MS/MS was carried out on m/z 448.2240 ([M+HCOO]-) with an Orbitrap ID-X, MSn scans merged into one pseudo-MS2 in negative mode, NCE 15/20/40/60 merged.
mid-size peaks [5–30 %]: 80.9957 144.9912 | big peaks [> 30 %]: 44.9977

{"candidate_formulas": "C25H29N3O2 (-0.4 ppm), C14H34FN5O5S (-1.7 ppm), C19H34ClF4NO (-1.8 ppm), C14H31F2N5O6 (+3.9 ppm), C14H32ClF2N7O2 (-4.0 ppm); 31 CHNOPSFCl formulas within 5 ppm", "formula": "C25H29N3O2", "precursor_ion": "C26H30N3O4-", "smiles": "C(c1ccccc1)n1cc(C(=O)N2CCCC(C)(CO)C2)c(-c2ccc(C)cc2)n1"}
